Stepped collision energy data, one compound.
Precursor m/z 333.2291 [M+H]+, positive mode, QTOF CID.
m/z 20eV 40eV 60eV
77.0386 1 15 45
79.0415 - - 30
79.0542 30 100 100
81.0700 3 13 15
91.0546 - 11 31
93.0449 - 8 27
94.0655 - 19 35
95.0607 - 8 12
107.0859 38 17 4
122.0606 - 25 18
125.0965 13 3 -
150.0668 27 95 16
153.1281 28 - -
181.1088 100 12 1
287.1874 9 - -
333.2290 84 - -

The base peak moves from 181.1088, C8H13N4O+, at the lowest energy to 79.0542, C6H7+, at the highest.
{"fragments": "181.1088 C8H13N4O+; 153.1281 C10H17O+; 150.0668 C7H8N3O+; 125.0965 C8H13O+; 122.0606 C7H8NO+; 107.0859 C8H11+; 94.0655 C6H8N+; 93.0449 C5H5N2+", "formula": "C18H28N4O2", "smiles": "CN(C)c1ccc(C(=O)N(C)C2CC(OCC)C23CCCC3)nn1", "name": "6-(dimethylamino)-N-{3-ethoxyspiro[3.4]octan-1-yl}-N-methylpyridazine-3-carboxamide"}
